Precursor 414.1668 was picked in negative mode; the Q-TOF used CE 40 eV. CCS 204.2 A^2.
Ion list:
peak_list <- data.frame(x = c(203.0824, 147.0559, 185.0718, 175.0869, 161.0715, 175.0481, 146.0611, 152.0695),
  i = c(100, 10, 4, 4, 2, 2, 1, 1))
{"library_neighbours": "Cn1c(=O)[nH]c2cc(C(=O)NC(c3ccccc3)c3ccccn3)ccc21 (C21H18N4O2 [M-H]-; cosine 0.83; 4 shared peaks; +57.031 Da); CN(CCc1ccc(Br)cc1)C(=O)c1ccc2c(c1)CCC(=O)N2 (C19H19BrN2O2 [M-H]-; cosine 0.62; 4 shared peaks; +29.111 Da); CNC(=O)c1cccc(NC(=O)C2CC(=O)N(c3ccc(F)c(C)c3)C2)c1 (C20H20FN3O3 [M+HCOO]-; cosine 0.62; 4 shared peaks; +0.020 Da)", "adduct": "[M+HCOO]-", "neutral_mass": "369.1689", "formula": "C20H23N3O4", "smiles": "COc1cc(OC)cc(N2CC(C(=O)NCc3cccc(C)n3)CC2=O)c1"}
